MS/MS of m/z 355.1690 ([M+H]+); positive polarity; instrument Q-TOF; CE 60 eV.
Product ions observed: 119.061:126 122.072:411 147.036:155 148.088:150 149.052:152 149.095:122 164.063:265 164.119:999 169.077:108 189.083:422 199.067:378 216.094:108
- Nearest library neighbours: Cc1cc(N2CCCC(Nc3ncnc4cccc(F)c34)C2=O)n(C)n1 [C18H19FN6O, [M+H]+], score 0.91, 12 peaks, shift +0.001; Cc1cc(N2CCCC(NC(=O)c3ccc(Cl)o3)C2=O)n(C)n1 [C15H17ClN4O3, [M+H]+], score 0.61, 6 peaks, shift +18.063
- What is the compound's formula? C18H19FN6O
- Can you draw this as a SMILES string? Cc1cc(N2CCCC(Nc3ncnc4c(F)cccc34)C2=O)n(C)n1
- Name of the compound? 1-(1,3-dimethyl-1H-pyrazol-5-yl)-3-[(8-fluoroquinazolin-4-yl)amino]piperidin-2-one
